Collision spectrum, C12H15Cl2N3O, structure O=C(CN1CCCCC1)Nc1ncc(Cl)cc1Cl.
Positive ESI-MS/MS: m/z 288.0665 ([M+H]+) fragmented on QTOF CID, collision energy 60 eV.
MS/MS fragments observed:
ions:
  70.065: 134  # C4H8N+
  98.096: 999  # C6H12N+
  111.995: 52  # C5H3ClN+
  126.092: 47  # C7H12NO+
  145.957: 64  # C5H2Cl2N+
  174.983: 83  # C6H5Cl2N2+
